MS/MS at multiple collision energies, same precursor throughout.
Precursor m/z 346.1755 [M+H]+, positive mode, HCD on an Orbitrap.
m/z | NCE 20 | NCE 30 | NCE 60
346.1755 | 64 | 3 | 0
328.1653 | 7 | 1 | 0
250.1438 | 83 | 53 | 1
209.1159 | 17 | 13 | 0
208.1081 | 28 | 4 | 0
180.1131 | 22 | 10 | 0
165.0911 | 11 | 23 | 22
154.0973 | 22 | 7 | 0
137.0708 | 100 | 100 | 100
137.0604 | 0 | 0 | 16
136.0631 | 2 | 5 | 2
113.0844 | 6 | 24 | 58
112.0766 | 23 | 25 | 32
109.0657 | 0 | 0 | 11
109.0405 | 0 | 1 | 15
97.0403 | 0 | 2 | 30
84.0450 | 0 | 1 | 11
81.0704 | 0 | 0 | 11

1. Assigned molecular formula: C18H23N3O4
2. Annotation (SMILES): CCOc1ccc(OC(C)C(=O)NCCCn2ncccc2=O)cc1
